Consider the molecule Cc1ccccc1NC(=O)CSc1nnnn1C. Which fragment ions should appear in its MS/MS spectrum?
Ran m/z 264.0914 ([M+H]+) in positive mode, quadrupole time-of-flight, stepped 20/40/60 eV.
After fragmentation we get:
77.039|23
91.054|21
93.058|10
94.065|66
106.066|27
107.072|17
108.080|10
118.065|14
120.081|15
138.038|100
146.060|23
152.053|9
157.018|24
180.049|14
264.090|6
